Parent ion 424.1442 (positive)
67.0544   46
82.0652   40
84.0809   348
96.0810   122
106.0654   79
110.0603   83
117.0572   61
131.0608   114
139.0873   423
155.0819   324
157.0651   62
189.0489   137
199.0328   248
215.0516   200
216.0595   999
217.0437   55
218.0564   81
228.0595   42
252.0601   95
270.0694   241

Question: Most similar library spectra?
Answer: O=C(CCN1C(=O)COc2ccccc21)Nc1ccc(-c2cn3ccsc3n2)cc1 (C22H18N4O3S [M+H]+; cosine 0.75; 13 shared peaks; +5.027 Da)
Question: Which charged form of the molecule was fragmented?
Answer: [M+H]+
Question: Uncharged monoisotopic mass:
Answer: 423.1365
Question: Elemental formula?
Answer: C21H21N5O3S
Question: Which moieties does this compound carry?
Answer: amide, imide, urea, benzene ring, imidazole, thiazole
Question: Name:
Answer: 3-{2,4-dioxo-1,3-diazaspiro[4.4]nonan-3-yl}-N-(4-{imidazo[2,1-b][1,3]thiazol-6-yl}phenyl)propanamide
Question: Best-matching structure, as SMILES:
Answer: N(C(=O)CCN1C(=O)NC2(CCCC2)C1=O)c1ccc(-c2cn3ccsc3n2)cc1
Question: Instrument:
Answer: Bruker timsTOF Pro 2
Question: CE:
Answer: 60 eV
Question: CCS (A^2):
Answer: 215.6
